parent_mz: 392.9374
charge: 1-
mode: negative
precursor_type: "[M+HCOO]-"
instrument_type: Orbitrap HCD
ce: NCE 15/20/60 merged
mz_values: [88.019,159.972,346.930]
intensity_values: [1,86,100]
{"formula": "C13H8Cl4N2O", "class": "Benzene and substituted derivatives / N-phenylureas", "smiles": "O=C(Nc1cc(Cl)cc(Cl)c1)Nc1cc(Cl)cc(Cl)c1", "name": "1,3-bis(3,5-dichlorophenyl)urea"}
